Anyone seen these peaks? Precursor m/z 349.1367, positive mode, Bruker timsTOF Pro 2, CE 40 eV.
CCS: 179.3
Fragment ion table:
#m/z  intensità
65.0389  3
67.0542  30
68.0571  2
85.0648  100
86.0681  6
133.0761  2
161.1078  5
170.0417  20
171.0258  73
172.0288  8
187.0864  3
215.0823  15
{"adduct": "[M+H]+", "neutral_mass": "348.1285", "formula": "C18H18F2N2O3", "groups": "amide; methoxy; benzene ring; pyridine; aryl fluoride", "smiles": "COc1cc(F)c(C(=O)N(CC2CCCO2)c2ccncc2)c(F)c1", "name": "2,6-difluoro-4-methoxy-N-[(oxolan-2-yl)methyl]-N-(pyridin-4-yl)benzamide"}
